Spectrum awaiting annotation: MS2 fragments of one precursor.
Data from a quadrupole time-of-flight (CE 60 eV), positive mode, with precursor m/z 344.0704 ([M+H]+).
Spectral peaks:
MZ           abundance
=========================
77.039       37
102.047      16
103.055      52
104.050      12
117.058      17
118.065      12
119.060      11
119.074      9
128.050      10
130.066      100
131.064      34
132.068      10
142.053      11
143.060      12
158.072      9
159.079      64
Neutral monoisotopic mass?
343.0627
Which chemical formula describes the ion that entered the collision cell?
C16H14N3O4S+
From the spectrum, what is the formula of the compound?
C16H13N3O4S
List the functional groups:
carboxylic acid; sulfonamide; benzene ring; pyrazole
2D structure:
O=C(O)c1ccc(S(=O)(=O)Nc2cc(-c3ccccc3)n[nH]2)cc1
